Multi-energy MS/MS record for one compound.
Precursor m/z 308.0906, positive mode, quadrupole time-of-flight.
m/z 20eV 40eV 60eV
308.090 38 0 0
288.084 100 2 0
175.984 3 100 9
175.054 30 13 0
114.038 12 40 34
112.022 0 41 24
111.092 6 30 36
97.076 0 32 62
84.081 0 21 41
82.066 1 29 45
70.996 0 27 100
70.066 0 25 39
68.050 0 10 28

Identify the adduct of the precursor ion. [M+H]+. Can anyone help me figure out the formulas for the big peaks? 288.084 C11H18N3O2S2+, 175.984 C5H6NO2S2+, 175.054 C6H11N2O2S+, 114.038 C5H8NS+, 112.022 C5H6NS+, 111.092 C6H11N2+, 97.076 C5H9N2+, 84.081 C5H10N+. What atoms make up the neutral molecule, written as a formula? C11H18FN3O2S2. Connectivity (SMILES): Cc1nc(C)c(S(=O)(=O)N2CCNCC(C)(F)C2)s1. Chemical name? 1-[(2,4-dimethyl-1,3-thiazol-5-yl)sulfonyl]-6-fluoro-6-methyl-1,4-diazepane.
